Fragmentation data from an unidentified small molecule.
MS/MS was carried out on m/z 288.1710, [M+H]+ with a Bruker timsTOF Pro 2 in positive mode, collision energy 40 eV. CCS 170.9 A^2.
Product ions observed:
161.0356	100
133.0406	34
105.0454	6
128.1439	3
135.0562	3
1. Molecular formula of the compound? C16H21N3O2
2. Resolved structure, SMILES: CCC1CCC(C)N(C(=O)c2ccc3[nH]c(=O)[nH]c3c2)C1
